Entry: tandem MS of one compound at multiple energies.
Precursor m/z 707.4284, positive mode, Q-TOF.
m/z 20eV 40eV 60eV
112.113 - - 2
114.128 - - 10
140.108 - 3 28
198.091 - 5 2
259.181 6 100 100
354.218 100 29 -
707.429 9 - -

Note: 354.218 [C21H28N3O2+] is the top peak at low CE, replaced by 259.181 [C16H23N2O+] once the energy is high.
{"adduct": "[2M+H]+", "formula": "C21H27N3O2", "smiles": "O=C(NCc1ccc(Cn2ccccc2=O)cc1)N1CCCCCCC1"}
